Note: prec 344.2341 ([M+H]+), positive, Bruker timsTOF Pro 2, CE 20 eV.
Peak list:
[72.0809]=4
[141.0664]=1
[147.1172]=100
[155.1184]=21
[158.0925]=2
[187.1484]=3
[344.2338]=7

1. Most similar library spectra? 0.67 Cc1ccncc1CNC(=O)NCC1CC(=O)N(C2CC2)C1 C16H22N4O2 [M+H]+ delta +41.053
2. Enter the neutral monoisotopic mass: 343.2260
3. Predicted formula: C20H29N3O2
4. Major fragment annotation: 155.1184 C8H15N2O+, 147.1172 C11H15+, 72.0809 C4H10N+
5. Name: 1-[(4-tert-butylphenyl)methyl]-3-[(1-cyclopropyl-5-oxopyrrolidin-3-yl)methyl]urea
6. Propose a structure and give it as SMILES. CC(C)(C)c1ccc(CNC(=O)NCC2CC(=O)N(C3CC3)C2)cc1
